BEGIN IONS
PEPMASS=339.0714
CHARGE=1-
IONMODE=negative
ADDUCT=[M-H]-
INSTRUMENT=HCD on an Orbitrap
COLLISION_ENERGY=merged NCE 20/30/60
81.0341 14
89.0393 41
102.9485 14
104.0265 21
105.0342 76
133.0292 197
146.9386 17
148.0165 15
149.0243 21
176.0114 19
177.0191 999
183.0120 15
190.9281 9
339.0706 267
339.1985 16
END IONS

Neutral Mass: 340.0794
Formula: C15H16O9
Precursor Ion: C15H15O9-
Class: Coumarins and derivatives / Coumarin glycosides
Groups: phenol; alcohol; glycoside; benzene ring
Smiles: O=c1ccc2cc(OC3OC(CO)C(O)C(O)C3O)c(O)cc2o1
Name: Esculin
Reported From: Fraxinus ornus, Fraxinus longicuspis, Taraxacum officinale and others
